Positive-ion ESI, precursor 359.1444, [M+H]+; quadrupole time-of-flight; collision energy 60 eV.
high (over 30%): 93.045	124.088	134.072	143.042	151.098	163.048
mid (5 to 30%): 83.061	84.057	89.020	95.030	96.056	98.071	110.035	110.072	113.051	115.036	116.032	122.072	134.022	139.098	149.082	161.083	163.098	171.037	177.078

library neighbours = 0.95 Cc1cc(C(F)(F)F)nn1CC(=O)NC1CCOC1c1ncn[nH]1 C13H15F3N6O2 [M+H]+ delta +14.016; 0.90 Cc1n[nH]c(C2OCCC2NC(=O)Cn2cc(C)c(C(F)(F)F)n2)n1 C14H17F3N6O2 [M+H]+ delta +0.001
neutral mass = 358.1365
formula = C14H17F3N6O2
groups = amide; pyrazole; trifluoromethyl
smiles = Cc1n[nH]c(C2OCCC2NC(=O)Cn2nc(C(F)(F)F)cc2C)n1
